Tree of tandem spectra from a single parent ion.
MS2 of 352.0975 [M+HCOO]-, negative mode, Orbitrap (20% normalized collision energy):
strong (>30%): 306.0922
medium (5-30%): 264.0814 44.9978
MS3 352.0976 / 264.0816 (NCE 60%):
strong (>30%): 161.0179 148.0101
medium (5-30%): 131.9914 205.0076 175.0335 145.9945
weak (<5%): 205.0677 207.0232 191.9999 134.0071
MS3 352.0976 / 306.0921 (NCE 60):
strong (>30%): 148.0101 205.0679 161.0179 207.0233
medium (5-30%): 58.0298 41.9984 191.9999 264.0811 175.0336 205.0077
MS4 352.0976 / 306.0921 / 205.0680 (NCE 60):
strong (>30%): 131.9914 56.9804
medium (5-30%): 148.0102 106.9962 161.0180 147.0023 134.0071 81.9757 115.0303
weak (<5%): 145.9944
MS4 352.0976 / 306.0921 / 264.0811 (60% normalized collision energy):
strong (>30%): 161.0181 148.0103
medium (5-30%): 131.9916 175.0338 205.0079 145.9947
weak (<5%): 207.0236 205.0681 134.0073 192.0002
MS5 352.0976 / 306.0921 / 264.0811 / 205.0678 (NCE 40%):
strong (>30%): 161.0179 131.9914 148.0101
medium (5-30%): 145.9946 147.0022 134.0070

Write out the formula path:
C15H18N3O5S-, minus C3H4O3 gives C12H14N3O2S-
C15H18N3O5S-, minus CH2O2 gives C14H16N3O3S-, minus C4H5O3 gives C10H11N3S-
C15H18N3O5S-, minus CH2O2 gives C14H16N3O3S-, minus C2H2O gives C12H14N3O2S-, minus C2H3O2 gives C10H11N3S-
1. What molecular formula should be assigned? C14H17N3O3S
2. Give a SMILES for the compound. COC(=O)c1cnc(NCCCNC(C)=O)c2ccsc12
